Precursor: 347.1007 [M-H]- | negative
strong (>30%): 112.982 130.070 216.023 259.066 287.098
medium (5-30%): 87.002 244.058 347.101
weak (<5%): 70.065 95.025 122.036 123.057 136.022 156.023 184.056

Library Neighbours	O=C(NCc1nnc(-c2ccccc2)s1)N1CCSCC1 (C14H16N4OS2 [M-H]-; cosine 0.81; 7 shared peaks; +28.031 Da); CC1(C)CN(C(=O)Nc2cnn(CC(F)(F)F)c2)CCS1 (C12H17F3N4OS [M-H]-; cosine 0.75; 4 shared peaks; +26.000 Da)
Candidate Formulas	C16H20N4OS2 (+0.4 ppm), C13H16ClF3N6 (+0.8 ppm), C13H18F2N4O3S (+3.5 ppm), C13H21F4O4P (-9.7 ppm); 95 CHNOPSFCl formulas within 10 ppm
Formula	C16H20N4OS2
Fragments	287.098 C14H15N4OS-, 259.066 C12H11N4OS-, 216.023 C10H6N3OS-, 130.070 C6H12NS-, 87.002 C2H3N2S-
Rdbe	9
Smiles	CC1SCCN(C(=O)NCc2nnc(-c3ccccc3)s2)C1C
Name	2,3-dimethyl-N-[(5-phenyl-1,3,4-thiadiazol-2-yl)methyl]thiomorpholine-4-carboxamide
Instrument	Bruker timsTOF Pro 2
Collision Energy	stepped 20/40/60 eV
Ccs	187.2
